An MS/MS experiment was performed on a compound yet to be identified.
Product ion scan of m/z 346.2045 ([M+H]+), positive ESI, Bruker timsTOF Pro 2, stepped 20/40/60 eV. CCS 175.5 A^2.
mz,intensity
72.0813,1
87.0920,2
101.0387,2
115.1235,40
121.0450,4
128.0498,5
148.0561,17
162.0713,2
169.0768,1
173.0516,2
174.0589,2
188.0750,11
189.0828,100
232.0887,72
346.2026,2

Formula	C18H24FN5O
Rdbe	9
Smiles	CN1CCCN(C(=O)NC(c2ccccc2F)c2nccn2C)CC1
